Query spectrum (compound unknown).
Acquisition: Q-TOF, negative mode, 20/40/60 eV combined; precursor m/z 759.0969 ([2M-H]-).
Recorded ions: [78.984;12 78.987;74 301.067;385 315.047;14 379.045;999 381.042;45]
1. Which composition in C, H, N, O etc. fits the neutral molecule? C13H17FN2O6S2
2. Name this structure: 2-(N-{[4-(5-fluorothiophene-2-carbonyl)morpholin-2-yl]methyl}methanesulfonamido)acetic acid
3. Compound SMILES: N1(C(=O)c2ccc(F)s2)CCOC(CN(CC(=O)O)S(C)(=O)=O)C1
